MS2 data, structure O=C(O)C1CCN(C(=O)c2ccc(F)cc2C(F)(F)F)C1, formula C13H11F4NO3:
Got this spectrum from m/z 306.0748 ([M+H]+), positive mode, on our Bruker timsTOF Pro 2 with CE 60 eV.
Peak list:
163.0171 100 C7H3F4+
191.0116 18 C8H3F4O+
148.0199 13
113.0203 6
143.0104 6 C7H2F3+
120.0247 5 C7H3FN+
CCS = 156.1
